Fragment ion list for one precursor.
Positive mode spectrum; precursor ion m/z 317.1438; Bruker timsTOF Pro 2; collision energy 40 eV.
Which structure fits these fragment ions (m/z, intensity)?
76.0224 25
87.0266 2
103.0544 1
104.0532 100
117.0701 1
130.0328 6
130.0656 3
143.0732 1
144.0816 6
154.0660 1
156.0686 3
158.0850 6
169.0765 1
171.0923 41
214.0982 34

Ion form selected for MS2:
[M+H]+
Provide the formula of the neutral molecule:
C16H20N4OS
Connectivity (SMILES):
S1CCN(C(=O)NCCc2ccc(-n3cccn3)cc2)CC1
Identified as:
N-{2-[4-(1H-pyrazol-1-yl)phenyl]ethyl}thiomorpholine-4-carboxamide
